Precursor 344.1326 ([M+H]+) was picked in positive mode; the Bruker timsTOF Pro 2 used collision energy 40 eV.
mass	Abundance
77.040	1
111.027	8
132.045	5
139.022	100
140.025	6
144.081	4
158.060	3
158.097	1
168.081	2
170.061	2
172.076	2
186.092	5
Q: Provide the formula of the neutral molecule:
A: C19H21NO3S
Q: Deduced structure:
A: Cc1cc(C(=O)N2CC(CCC(=O)O)Cc3ccccc32)c(C)s1
